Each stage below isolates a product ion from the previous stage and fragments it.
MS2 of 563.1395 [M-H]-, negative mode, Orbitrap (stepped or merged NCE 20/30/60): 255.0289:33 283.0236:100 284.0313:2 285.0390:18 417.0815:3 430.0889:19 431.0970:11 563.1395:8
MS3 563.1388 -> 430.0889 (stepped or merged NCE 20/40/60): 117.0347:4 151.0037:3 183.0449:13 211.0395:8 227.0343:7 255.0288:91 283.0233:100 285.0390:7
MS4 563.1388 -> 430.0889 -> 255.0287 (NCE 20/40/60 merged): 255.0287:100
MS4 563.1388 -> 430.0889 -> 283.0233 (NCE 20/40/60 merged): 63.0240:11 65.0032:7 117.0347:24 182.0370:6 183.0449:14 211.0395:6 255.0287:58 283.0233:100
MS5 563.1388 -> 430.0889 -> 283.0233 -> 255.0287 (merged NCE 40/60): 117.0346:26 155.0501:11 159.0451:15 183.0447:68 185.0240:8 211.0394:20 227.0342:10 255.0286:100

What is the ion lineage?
C26H27O14- -(C5H9O4)-> C21H18O10- -(C7H11O5)-> C14H7O5-
C26H27O14- -(C5H9O4)-> C21H18O10- -(C6H11O4)-> C15H7O6- -(CO)-> C14H7O5-
{"formula": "C26H28O14", "class": "Flavonoids / Flavonoid glycosides", "smiles": "CC1OC(Oc2cc(O)c3c(=O)c(OC4OCC(O)C(O)C4O)c(-c4ccc(O)cc4)oc3c2)C(O)C(O)C1O", "name": "Kaenpferol 3-xyloside 7-rhamnoside"}
